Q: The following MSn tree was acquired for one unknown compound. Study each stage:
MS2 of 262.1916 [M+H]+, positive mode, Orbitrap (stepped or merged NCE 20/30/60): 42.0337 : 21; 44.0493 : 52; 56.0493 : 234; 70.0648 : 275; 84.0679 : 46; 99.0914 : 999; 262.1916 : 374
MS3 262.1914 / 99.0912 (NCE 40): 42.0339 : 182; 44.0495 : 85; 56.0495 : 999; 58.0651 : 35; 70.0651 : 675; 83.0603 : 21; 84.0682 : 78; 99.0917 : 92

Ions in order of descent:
C15H24N3O+, minus C10H13NO gives C5H11N2+
Neutral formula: C15H23N3O. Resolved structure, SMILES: O=C(CN1CCNCC1)Nc1c(C)cc(C)cc1C.
